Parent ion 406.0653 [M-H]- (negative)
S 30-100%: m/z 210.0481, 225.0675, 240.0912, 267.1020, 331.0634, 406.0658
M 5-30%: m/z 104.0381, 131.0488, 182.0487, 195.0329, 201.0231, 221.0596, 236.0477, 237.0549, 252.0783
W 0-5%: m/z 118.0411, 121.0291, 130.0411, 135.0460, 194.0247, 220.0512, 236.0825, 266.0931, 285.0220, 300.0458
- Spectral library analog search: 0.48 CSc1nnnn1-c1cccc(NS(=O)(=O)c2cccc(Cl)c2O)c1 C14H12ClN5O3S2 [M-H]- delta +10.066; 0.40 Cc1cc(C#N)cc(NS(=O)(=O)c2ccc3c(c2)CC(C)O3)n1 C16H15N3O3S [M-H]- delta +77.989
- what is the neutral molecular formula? C16H17N5O4S2
- Assign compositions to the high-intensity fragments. 201.0231 C8H9O4S-, 135.0460 C8H7O2-, 121.0291 C7H5O2-
- Which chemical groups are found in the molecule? methoxy, aniline nitrogen, sulfonamide, thioether, benzene ring
- Assigned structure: COc1ccc(OC)c(S(=O)(=O)Nc2cccc(-n3nnnc3SC)c2)c1
- MS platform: Bruker timsTOF Pro 2
- CE: 20/40/60 eV combined
- Collision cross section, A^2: 187.2
